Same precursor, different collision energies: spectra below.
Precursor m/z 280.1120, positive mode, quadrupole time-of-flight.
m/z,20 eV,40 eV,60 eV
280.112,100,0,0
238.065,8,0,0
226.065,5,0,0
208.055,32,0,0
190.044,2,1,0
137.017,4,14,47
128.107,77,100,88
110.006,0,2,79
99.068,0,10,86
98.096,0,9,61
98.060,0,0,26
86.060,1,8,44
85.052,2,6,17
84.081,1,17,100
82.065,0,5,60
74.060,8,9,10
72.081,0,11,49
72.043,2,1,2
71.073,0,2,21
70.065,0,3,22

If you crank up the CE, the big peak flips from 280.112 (C13H18N3O2S+) to 84.081 (C5H10N+).
Adduct: [M+H]+
Fragments: 208.055 C9H10N3OS+, 137.017 C6H5N2S+, 128.107 C7H14NO+, 110.006 C5H4NS+, 99.068 C5H9NO+, 98.096 C6H12N+, 98.060 C5H8NO+, 86.060 C4H8NO+
Formula: C13H17N3O2S
Smiles: CCC1CN(CC(=O)Nc2sccc2C#N)CCO1
